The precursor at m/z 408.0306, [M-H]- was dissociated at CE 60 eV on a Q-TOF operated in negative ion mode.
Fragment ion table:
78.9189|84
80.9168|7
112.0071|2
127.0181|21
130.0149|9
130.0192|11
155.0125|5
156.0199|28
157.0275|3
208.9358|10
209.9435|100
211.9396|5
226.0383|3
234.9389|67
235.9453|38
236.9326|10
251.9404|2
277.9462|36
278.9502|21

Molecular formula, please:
C15H16BrN5O4
Propose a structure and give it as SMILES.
CC(C)(C)OC(=O)NCc1noc(-c2cc(Br)cc3[nH]c(=O)[nH]c23)n1
